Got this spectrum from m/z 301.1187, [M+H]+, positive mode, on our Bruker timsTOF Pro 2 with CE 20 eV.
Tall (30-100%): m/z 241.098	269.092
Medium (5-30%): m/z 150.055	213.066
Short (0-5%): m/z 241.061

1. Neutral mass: 300.1110
2. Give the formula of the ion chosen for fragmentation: C16H17N2O4+
3. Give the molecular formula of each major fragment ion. 269.092 C15H13N2O3+, 241.098 C14H13N2O2+, 213.066 C12H9N2O2+, 150.055 C8H8NO2+
4. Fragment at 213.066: C12H9N2O2+
5. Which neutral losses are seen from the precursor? CH4O (methanol) to 269.092
6. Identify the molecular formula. C16H16N2O4
7. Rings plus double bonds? 10
8. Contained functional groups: ester, amide, methoxy, benzene ring
9. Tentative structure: COC(=O)c1ccccc1NC(=O)c1coc(C2CCC2)n1
